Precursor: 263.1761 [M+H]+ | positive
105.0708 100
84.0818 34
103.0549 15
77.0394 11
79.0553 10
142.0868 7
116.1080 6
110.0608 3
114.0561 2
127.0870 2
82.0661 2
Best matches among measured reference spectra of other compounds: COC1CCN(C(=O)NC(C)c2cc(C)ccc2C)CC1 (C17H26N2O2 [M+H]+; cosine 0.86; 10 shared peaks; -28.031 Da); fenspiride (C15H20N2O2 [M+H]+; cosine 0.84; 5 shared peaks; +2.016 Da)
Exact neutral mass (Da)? 262.1681
Formula: C15H22N2O2
Which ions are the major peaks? 105.0708 C8H9+, 103.0549 C8H7+, 84.0818 C5H10N+, 79.0553 C6H7+, 77.0394 C6H5+
Proposed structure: COC1CCN(C(=O)NC(C)c2ccccc2)CC1
Identify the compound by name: 4-methoxy-N-(1-phenylethyl)piperidine-1-carboxamide
Instrument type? Bruker timsTOF Pro 2
CE: 40 eV
Collision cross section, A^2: 163.2
